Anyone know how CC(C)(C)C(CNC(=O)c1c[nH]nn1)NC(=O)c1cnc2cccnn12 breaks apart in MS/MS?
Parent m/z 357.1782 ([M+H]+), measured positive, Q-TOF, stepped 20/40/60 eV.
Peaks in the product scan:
118.0405 109 C6H4N3+
120.0565 113 C6H6N3+
145.0518 393 C7H5N4+
146.0363 999 C7H4N3O+
244.1560 133 C13H18N5+
245.1411 929 C13H17N4O+
329.1721 80
357.1786 243 C16H21N8O2+
